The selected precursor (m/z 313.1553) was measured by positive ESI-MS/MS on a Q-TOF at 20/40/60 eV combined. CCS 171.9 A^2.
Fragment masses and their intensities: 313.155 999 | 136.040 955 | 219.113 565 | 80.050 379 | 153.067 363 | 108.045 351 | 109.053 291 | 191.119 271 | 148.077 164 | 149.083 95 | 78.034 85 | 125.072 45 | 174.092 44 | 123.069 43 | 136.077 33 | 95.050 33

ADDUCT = [M+H]+
FORMULA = C18H20N2O3
SMILES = c1cn(C)c(=O)cc1C(=O)NC1CCCC1Oc1ccccc1
